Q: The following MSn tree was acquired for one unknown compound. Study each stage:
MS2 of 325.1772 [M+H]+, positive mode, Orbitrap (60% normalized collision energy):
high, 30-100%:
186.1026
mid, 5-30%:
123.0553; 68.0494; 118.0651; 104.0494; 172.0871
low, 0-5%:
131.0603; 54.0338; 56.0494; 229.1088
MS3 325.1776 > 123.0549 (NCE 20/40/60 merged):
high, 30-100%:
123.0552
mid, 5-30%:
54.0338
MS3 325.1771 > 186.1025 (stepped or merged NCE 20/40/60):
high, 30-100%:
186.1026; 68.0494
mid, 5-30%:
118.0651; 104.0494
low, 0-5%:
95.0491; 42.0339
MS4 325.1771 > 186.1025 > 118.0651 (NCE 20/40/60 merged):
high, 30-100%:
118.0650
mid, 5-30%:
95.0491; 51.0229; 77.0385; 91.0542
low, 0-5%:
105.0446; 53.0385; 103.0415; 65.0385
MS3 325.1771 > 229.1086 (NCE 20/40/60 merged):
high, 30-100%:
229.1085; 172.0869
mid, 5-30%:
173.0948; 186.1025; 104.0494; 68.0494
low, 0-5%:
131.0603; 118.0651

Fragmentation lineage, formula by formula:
C17H21N6O+ -(C11H14N4)-> C6H7N2O+
C17H21N6O+ -(C6H9N3O)-> C11H12N3+
C17H21N6O+ -(C5H8N2)-> C12H13N4O+
{"formula": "C17H20N6O", "smiles": "Cc1cc(C(=O)NCCc2nnc(-c3ccccc3)n2C)n(C)n1"}
